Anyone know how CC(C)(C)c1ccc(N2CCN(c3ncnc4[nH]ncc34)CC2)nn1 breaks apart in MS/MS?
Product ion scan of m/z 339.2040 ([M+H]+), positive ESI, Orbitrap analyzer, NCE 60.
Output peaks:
above 30% of base peak: m/z 162.0771 [C7H8N5+]	163.1101 [C9H13N3+]	178.1337 [C10H16N3+]	188.0929 [C9H10N5+]	204.1495 [C12H18N3+]
5-30%: m/z 57.0696 [C4H9+]	134.0709 [C7H8N3+]	135.0662	148.0866 [C8H10N3+]	174.1023 [C10H12N3+]	189.1258 [C11H15N3+]
below 5%: m/z 44.0493 [C2H6N+]	70.0648 [C4H8N+]	107.0600	108.0679	119.0348 [C5H3N4+]	122.0709 [C6H8N3+]
